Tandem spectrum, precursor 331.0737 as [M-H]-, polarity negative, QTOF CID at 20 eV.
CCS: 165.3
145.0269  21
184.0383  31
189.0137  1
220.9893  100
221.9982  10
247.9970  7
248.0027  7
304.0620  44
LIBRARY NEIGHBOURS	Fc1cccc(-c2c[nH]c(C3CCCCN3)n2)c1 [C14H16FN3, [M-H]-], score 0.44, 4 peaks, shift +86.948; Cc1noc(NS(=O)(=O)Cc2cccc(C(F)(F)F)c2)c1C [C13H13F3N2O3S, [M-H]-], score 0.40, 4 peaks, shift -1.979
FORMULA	C14H15F3N2O2S
FRAGMENTS	304.0620 C13H13F3NO2S-; 220.9893 C8H4F3O2S-; 145.0269 C7H4F3-
NEUTRAL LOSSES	CHN (hydrogen cyanide) to 304.0620
SMILES	C1(C#N)(N(C)S(=O)(=O)Cc2ccccc2C(F)(F)F)CCC1
